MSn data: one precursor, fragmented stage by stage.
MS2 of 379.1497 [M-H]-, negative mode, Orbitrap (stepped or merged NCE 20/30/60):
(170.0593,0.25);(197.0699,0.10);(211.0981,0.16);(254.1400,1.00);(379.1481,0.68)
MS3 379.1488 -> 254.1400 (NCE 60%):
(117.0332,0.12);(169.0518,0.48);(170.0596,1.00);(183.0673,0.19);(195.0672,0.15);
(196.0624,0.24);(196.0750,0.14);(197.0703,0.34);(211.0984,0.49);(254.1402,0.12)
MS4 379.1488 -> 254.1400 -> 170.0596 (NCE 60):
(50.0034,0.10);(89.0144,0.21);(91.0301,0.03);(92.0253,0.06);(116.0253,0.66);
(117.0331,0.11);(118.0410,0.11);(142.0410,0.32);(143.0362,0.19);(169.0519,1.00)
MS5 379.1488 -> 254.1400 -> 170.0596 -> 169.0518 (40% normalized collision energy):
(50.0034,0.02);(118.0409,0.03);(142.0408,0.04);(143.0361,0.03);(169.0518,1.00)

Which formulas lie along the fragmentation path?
C17H18F3N6O- -(C3H2F3NO)-> C14H16N5- -(C5H10N)-> C9H6N4- -(H)-> C9H5N4-
1. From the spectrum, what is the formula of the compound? C17H19F3N6O
2. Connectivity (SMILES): CCC1CN(C(=O)NCC(F)(F)F)CC1c1cnc2cnc3[nH]ccc3n12
3. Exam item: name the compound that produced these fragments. Upadacitinib
